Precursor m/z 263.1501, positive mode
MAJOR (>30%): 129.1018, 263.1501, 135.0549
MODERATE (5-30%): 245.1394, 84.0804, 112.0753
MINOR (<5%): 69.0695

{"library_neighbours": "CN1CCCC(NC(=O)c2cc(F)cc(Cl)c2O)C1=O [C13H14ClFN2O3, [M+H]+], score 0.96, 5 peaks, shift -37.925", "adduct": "[M+H]+", "candidate_formulas": "C13H18N4O2 (-0.6 ppm), C8H19ClN8 (+2.7 ppm), C8H18F4N4O (+4.4 ppm), C12H22O6 (+4.5 ppm); 6 CHNOPSFCl formulas within 5 ppm", "formula": "C13H18N4O2", "fragments": "245.1394 C13H17N4O+, 135.0549 C7H7N2O+, 129.1018 C6H13N2O+", "smiles": "C1CCCC(NC(=O)c2cncnc2CC)C(=O)N1", "instrument": "Orbitrap ID-X", "collision_energy": "20% (normalized)"}
